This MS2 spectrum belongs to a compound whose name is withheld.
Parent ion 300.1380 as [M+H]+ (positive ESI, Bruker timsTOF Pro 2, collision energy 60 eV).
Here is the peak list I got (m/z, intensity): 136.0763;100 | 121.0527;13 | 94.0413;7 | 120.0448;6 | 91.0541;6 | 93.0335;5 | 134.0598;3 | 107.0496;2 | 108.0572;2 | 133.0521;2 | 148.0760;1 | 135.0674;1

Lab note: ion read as [M+H]+, so M = 300.1380 - 1.0073 = 299.1307 Da.
Entry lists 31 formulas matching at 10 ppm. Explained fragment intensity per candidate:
C11H15F2N7O +0.4 ppm, 100%
C21H17NO -1.0 ppm, 100%
C13H21N3O3S +1.2 ppm, 100%
C14H14FN7 +4.2 ppm, 100%
Product-ion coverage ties C13H21N3O3S with C21H17NO; formula assigned as C13H21N3O3S (+1.2 ppm, RDBE 5).
How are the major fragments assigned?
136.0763 C8H10NO+, loss of C5H12N2O2S
134.0598 C8H8NO+, loss of C5H14N2O2S
121.0527 C7H7NO+, loss of C6H15N2O2S
120.0448 C7H6NO+, loss of C6H16N2O2S
93.0335 C6H5O+, loss of C7H17N3O2S
Explained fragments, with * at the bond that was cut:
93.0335 *c1cccc(O)c1
Output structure O=S(=O)(N(C)CC)N1CCN(c2cccc(O)c2)CC1, formula C13H21N3O3S.
